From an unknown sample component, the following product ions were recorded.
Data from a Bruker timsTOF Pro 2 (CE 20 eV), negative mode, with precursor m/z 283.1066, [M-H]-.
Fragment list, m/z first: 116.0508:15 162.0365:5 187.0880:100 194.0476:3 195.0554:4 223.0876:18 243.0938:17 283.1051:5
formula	C14H15F3N2O
smiles	CCN(CCC(F)(F)F)C(=O)c1cc2ccccc2[nH]1
